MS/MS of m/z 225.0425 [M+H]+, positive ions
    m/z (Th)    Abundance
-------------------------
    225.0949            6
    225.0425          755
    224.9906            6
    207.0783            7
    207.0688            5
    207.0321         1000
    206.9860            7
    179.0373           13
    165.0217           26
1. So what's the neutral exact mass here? 224.0353
2. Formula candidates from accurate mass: C10H9ClN2O2 (-0.1 ppm), C7H12O6S (-1.1 ppm), C5H10Cl2N6 (+3.7 ppm); 8 CHNOPSFCl formulas within 5 ppm
3. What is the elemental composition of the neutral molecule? C10H9ClN2O2
4. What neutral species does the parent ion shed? H2O (water) to 207.0321
5. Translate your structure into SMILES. O=C(O)CCc1nc2c(Cl)cccc2[nH]1
6. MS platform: Orbitrap ID-X
7. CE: NCE 20%
